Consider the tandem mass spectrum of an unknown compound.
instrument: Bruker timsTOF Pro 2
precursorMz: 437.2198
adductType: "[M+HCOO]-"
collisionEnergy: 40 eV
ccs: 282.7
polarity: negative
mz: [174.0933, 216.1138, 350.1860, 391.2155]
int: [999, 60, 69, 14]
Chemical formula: C23H28N4O2. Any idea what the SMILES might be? O=C(Cc1ccc(N2CCCC2=O)cc1)NCc1ccnc(N2CCCCC2)c1. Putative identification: 2-[4-(2-oxopyrrolidin-1-yl)phenyl]-N-{[2-(piperidin-1-yl)pyridin-4-yl]methyl}acetamide.
